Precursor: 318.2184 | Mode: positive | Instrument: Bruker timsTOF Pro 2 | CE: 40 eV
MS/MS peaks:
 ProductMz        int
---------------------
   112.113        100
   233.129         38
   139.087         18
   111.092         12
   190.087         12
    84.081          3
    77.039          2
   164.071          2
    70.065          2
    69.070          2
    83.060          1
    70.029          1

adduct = [M+H]+
neutral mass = 317.2103
formula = C18H27N3O2
fragments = 233.129 C13H17N2O2+; 139.087 C7H11N2O+; 112.113 C7H14N+
diagnostic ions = 84.081 = tetrahydropyridinium (piperidine type), 77.039 = phenyl
smiles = O=C(Oc1ccccc1)N1CCN(CCN2CCCCC2)CC1
name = phenyl 4-[2-(piperidin-1-yl)ethyl]piperazine-1-carboxylate
